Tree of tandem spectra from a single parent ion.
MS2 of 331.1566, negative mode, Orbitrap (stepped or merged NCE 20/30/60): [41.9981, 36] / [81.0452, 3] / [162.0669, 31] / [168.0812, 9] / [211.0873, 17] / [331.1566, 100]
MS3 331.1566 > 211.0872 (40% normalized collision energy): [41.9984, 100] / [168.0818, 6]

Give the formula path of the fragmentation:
C20H19N4O- -(C7H8N2)-> C13H11N2O-
adduct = [M-H]-
formula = C20H20N4O
smiles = C1(c2cc(C(=O)NC3CCc4nc[nH]c4C3)c3ccccc3n2)CC1
